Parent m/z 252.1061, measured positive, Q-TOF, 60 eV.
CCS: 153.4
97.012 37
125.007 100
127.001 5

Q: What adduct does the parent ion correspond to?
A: [M+H-H2O]+
Q: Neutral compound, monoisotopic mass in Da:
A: 269.1086
Q: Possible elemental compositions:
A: C8H14F3N5O2 (-2.1 ppm), C13H19NO3S (+3.1 ppm), C11H21F2NS2 (+3.9 ppm), C9H19NO8 (-6.2 ppm), C14H12FN5 (+6.4 ppm); 16 CHNOPSFCl formulas within 10 ppm
Q: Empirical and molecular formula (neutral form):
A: C13H19NO3S
Q: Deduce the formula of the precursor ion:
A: C13H18NO2S+
Q: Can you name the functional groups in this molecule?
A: carboxylic acid; amide; thiophene
Q: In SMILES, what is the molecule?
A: Cc1ccsc1C(=O)NC(C)(C)C(C)(C)C(=O)O
